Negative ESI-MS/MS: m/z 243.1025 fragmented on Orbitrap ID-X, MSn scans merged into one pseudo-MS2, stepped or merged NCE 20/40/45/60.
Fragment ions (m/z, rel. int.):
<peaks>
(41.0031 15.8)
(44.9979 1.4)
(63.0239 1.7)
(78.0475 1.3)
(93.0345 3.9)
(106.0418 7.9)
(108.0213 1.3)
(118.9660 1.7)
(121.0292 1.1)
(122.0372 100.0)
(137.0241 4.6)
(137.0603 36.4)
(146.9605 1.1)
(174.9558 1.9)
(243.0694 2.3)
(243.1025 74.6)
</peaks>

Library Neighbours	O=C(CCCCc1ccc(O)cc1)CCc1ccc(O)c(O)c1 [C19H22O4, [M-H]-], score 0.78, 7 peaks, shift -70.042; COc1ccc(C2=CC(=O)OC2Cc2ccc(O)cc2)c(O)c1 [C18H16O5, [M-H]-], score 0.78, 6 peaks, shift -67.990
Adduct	[M-H]-
Candidate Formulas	C15H16O3 (-0.7 ppm), C9H17N4O2P (+3.5 ppm), C10H16F4O2 (+4.6 ppm); 9 CHNOPSFCl formulas within 5 ppm
Formula	C15H16O3
Fragments	137.0603 C8H9O2-, 122.0372 C7H6O2-, 106.0418 C7H6O-, 93.0345 C6H5O-
Np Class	Shikimates and Phenylpropanoids; Stilbenoids; Monomeric stilbenes
Groups	phenol, methoxy, benzene ring
Name	Batatasin IV
Smiles	COc1cc(O)cc(CCc2ccccc2O)c1
Main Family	Dioscoreaceae
